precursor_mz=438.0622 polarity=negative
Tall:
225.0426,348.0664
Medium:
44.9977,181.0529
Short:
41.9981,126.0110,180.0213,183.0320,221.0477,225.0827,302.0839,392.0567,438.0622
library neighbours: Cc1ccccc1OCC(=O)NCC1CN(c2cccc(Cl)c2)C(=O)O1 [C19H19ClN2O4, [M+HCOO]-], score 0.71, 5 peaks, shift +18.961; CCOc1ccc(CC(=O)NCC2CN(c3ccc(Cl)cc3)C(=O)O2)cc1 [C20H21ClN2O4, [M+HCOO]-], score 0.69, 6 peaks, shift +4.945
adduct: [M+HCOO]-
candidate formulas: C12H18ClF2NO9 (+0.5 ppm), C20H7F4N5 (+0.6 ppm), C18H17Cl2N3O3 (-1.8 ppm), C12H17ClF4N3O3P (+2.0 ppm), C16H16Cl2F3N3O (+4.4 ppm); 88 CHNOPSFCl formulas within 5 ppm
formula: C18H17Cl2N3O3
fragments: 348.0664 C17H16Cl2N3O-; 225.0426 C10H10ClN2O2-; 44.9977 CHO2-
smiles: O1C(=O)N(c2ccc(Cl)cc2)CC1CNC(=O)NCc1ccc(Cl)cc1
instrument: Orbitrap ID-X
collision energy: NCE 20%
